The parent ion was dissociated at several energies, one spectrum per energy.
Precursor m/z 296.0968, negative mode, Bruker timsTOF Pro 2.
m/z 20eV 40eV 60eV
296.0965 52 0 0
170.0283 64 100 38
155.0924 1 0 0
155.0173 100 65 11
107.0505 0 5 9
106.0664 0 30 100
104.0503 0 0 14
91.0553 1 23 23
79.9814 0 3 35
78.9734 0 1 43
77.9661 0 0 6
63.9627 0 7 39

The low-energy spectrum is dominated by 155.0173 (C7H7O2S-), the high-energy spectrum by 106.0664 (C7H8N-).
1. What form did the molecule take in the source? [M-H]-
2. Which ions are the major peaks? 170.0283 C7H8NO2S-, 155.0173 C7H7O2S-, 106.0664 C7H8N-, 104.0503 C7H6N-, 91.0553 C7H7-, 79.9814 H2NO2S-, 78.9734 HNO2S-, 63.9627 O2S-
3. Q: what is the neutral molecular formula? C14H19NO4S
4. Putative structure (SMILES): O=S(=O)(NC1(C(=O)O)CCCCC1)c1ccc(C)cc1
